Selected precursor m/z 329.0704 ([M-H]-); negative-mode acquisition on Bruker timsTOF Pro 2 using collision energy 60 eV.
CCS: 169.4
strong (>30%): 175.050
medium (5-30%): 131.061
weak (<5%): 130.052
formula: C15H14N4O3S
name: N-(4-{[3-(2-methylphenyl)-5-oxo-4,5-dihydro-1,2,4-oxadiazol-4-yl]methyl}-1,3-thiazol-2-yl)acetamide
smiles: CC(=O)Nc1nc(Cn2c(-c3ccccc3C)noc2=O)cs1
